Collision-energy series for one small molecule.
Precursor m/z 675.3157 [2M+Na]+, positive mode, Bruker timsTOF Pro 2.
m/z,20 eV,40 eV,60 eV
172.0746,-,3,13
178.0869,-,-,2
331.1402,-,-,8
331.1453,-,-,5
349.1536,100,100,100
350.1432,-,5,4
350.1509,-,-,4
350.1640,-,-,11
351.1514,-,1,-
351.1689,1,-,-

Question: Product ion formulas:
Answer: 172.0746 C11H10NO+
Question: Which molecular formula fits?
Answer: C19H22N2O3
Question: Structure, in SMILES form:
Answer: COc1ccccc1CCNC(=O)NC1c2ccccc2CC1O
